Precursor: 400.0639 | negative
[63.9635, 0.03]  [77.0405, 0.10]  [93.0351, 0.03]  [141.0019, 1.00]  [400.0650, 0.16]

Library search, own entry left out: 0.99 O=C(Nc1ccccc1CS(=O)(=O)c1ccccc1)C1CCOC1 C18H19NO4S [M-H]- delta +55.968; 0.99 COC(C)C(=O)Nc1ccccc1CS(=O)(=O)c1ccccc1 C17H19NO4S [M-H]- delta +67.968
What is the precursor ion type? [M-H]-
Which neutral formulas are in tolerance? C18H15F4NO3S (+0.7 ppm), C14H22F2NO4PS2 (+3.9 ppm), C11H12F5N7O2S (+4.6 ppm), C22H18Cl2FNO (-9.4 ppm), C20H20NO2PS2 (+9.6 ppm); 203 CHNOPSFCl formulas within 10 ppm
Formula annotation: C18H15F4NO3S
What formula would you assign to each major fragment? 141.0019 C6H5O2S-
Translate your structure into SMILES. O=C(NC1CC(S(=O)(=O)c2ccccc2)C1)c1ccc(F)c(C(F)(F)F)c1
Instrument: Bruker timsTOF Pro 2
Collision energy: 20/40/60 eV combined
CCS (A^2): 191.0
